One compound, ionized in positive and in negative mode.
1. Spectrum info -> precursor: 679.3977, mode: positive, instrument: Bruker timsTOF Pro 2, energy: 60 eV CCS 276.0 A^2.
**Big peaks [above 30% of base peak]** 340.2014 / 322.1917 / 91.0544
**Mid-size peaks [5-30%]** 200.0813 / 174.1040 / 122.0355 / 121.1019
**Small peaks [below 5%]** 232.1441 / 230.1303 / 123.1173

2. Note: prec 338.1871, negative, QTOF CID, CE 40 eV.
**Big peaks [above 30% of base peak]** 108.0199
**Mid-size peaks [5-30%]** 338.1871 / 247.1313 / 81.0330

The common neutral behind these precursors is 339.1952 from 679.3977 as [2M+H]+, 339.1944 from 338.1871 as [M-H]-.
- Which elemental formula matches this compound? C20H25N3O2
- Main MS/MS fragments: from the [M-H]- precursor, 247.1313 C13H17N3O2-; 108.0199 C4H2N3O-; 81.0330 C5H5O-
- SMILES: O=C(Nc1cnn(Cc2ccccc2)c1)C1CC2CC(O)CC(C2)C1
